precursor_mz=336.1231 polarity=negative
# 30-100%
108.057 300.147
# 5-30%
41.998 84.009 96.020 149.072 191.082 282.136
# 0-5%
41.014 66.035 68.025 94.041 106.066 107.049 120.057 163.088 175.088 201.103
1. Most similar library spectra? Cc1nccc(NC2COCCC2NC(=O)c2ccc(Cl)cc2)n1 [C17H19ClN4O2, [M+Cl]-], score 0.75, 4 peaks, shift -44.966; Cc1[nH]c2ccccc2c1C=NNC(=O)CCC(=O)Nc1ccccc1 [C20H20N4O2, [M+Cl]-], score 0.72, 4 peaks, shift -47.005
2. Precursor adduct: [M+Cl]-
3. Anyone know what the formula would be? C15H19N5O2
4. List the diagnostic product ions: 41.998 = cyanate
5. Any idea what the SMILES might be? CCc1cnccc1C(=O)NCC1CCC(c2ncn[nH]2)O1
6. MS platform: Orbitrap ID-X, MSn scans merged into one pseudo-MS2
7. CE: NCE 15/20/40/60 merged
